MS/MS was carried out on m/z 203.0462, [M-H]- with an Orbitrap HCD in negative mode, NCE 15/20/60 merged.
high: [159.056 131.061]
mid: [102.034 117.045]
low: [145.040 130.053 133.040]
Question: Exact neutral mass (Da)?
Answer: 204.0535
Question: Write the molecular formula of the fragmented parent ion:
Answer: C10H7N2O3-
Question: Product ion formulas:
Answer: 159.056 C9H7N2O-, 145.040 C8H5N2O-, 131.061 C8H7N2-, 117.045 C7H5N2-
Question: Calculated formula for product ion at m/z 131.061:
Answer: C8H7N2-
Question: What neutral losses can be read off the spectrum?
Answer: CO2 (carbon dioxide) to 159.056
Question: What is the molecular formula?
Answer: C10H8N2O3
Question: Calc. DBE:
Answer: 8
Question: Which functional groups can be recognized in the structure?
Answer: carboxylic acid; benzene ring
Question: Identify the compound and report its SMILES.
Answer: O=C(O)Cn1c(=O)cnc2ccccc21
